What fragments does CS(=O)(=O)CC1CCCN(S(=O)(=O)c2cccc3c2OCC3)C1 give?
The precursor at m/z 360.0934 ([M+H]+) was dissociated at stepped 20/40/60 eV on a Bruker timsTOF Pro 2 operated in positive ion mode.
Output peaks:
91.055 48 C7H7+
96.081 13 C6H10N+
107.050 2 C7H7O+
119.050 38 C8H7O+
135.045 11
176.075 12 C7H14NO2S+
183.012 48 C8H7O3S+
240.036 21 C7H14NO4S2+
360.094 100 C15H22NO5S2+
